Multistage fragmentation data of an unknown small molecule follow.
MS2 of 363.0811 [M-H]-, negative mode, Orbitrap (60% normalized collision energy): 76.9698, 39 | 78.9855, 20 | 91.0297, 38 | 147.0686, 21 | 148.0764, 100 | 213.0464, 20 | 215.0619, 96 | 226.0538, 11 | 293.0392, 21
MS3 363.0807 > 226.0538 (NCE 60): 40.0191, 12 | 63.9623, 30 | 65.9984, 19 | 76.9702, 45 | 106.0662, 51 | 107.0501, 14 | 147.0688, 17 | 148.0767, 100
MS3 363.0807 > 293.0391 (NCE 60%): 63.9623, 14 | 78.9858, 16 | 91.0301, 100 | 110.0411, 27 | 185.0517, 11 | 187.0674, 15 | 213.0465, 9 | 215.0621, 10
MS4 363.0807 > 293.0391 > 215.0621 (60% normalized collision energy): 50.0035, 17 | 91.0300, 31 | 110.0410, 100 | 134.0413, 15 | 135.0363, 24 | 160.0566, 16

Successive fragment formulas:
C17H16FN2O4S- -(C7H4FNO)-> C10H12NO3S-
C17H16FN2O4S- -(CH7FO2)-> C16H9N2O2S-
1. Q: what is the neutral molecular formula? C17H17FN2O4S
2. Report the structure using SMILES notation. CC1(C)Oc2cc(NS(C)(=O)=O)ccc2N(c2ccc(F)cc2)C1=O
